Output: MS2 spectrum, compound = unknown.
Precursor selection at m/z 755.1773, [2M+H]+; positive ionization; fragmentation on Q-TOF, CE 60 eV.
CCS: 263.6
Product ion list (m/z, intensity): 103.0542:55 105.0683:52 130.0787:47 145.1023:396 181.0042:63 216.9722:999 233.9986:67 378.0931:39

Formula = C19H20ClNO3S
Smiles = CS(=O)(=O)c1ccc(Cl)c(C(=O)NCC(c2ccccc2)C2CC2)c1
Name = 2-chloro-N-(2-cyclopropyl-2-phenylethyl)-5-methanesulfonylbenzamide
